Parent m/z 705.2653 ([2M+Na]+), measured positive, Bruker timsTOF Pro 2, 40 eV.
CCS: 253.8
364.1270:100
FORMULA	C18H19N3O4
PRECURSOR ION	C36H38N6NaO8+
